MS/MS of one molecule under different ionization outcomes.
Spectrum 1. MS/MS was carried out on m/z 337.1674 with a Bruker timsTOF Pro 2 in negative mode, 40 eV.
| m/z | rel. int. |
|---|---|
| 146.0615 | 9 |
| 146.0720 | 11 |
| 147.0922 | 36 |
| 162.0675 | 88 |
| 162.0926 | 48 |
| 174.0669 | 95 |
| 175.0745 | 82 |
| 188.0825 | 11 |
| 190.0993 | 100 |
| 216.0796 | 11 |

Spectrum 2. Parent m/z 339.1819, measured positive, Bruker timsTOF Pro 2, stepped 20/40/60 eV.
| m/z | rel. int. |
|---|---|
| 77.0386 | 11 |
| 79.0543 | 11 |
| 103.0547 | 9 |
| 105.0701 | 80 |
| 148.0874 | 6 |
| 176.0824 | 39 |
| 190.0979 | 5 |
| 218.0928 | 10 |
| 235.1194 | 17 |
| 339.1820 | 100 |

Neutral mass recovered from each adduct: 338.1747 from 337.1674 as [M-H]-, 338.1746 from 339.1819 as [M+H]+.
Question: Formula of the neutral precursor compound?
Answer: C19H22N4O2
Question: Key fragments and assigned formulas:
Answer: from the [M+H]+ precursor, 235.1194 C11H15N4O2+, 176.0824 C9H10N3O+, 105.0701 C8H9+, 79.0543 C6H7+, 77.0386 C6H5+
Question: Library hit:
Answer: 3-{2-hydroxy-5,7-dimethylpyrazolo[1,5-a]pyrimidin-6-yl}-N-(1-phenylethyl)propanamide
Question: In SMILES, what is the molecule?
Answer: C(CC(=O)NC(C)c1ccccc1)c1c(C)nc2cc(O)nn2c1C
